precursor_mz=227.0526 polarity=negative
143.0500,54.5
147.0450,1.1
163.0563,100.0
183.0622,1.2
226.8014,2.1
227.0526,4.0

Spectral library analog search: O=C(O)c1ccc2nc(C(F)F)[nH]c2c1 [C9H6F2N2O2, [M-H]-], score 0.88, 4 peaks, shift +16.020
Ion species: [M-H]-
Mass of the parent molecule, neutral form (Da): 228.0598
Possible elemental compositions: C11H10F2O3 (+0.3 ppm), C8H15Cl2FN2 (+1.1 ppm), C6H16N2O3S2 (-1.6 ppm); 9 CHNOPSFCl formulas within 5 ppm
What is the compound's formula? C11H10F2O3
Give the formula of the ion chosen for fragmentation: C11H9F2O3-
Best-matching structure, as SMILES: O=C(O)C1Cc2ccccc2OC1C(F)F
MS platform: Orbitrap ID-X
Which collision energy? NCE 20
